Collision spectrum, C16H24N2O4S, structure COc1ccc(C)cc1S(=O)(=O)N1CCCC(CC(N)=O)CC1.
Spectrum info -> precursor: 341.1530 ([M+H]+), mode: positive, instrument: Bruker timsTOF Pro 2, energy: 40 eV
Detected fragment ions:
**dominant [>30%]** 91.055, 93.070, 185.028
**intermediate [5-30%]** 77.039, 103.054, 109.065, 112.112, 121.066, 137.060
**minor [<5%]** 98.097, 107.050, 280.100
